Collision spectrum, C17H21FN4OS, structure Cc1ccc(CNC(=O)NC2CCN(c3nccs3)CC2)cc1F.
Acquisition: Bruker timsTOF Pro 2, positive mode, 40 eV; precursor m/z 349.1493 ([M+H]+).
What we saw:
strong (>30%): 113.018 123.061 167.064 210.070
medium (5-30%): 139.033
weak (<5%): 86.007 103.055 165.048 184.091
